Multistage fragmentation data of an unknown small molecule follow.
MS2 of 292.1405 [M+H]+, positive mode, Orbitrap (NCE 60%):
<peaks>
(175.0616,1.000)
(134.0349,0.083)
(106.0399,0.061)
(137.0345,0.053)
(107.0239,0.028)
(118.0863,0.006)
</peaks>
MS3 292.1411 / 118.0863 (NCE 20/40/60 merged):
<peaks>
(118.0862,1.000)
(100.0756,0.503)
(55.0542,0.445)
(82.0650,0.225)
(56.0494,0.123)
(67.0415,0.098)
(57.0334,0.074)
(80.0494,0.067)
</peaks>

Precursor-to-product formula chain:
C13H18N5O3+, minus C8H6N4O gives C5H12NO2+
Formula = C13H17N5O3
Smiles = Cc1nc2ccc(NC(=O)N3CC(O)CC3CO)cn2n1
Name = (2S,4S)-4-hydroxy-2-(hydroxymethyl)-N-{2-methyl-[1,2,4]triazolo[1,5-a]pyridin-6-yl}pyrrolidine-1-carboxamide
